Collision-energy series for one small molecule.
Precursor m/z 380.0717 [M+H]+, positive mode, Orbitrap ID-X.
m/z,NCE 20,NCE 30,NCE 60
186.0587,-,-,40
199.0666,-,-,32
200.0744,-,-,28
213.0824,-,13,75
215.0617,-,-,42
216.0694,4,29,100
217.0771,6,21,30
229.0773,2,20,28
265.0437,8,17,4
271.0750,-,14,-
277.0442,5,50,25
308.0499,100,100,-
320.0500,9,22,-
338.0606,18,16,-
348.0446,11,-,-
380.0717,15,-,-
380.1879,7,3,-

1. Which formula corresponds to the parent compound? C16H14FN3O5S
2. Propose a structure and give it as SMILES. COC(=O)CN1C(=O)N(c2ccc(C)c(F)c2)c2ncccc2S1(=O)=O
